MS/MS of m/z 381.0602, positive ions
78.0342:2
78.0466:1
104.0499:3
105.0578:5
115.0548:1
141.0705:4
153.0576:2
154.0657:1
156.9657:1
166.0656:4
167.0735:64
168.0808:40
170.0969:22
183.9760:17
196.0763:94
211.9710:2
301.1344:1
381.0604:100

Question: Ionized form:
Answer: [M+H]+
Question: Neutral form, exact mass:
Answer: 380.0524
Question: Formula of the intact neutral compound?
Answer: C20H17BrN2O
Question: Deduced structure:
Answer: Cc1ccc(NC(=O)c2cccc(-c3ccccn3)c2C)c(Br)c1
Question: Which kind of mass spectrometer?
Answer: Bruker timsTOF Pro 2
Question: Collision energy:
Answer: stepped 20/40/60 eV
Question: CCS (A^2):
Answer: 192.3
